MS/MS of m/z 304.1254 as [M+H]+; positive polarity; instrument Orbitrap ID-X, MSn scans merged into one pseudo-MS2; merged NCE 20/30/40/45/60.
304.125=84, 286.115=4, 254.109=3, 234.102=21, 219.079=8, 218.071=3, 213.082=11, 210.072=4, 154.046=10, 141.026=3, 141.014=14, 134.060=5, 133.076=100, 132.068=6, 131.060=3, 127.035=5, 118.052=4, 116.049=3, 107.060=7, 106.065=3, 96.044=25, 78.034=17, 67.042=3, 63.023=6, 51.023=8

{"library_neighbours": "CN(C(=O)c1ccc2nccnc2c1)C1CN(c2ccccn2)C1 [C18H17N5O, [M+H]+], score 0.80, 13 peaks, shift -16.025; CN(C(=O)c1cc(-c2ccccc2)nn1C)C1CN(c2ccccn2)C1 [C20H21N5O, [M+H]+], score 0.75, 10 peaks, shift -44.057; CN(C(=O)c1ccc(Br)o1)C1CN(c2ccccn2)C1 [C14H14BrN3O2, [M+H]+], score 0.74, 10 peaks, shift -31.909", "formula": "C16H15F2N3O", "groups": "amide, benzene ring, pyridine, aryl fluoride", "smiles": "CN(C(=O)c1c(F)cccc1F)C1CN(c2ccccn2)C1"}
